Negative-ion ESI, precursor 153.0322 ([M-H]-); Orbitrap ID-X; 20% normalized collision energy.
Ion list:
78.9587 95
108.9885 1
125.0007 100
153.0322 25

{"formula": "C4H11O4P", "precursor_ion": "C4H10O4P-", "rdbe": "0", "smiles": "CCOP(=O)(O)OCC", "name": "diethyl hydrogen phosphate"}
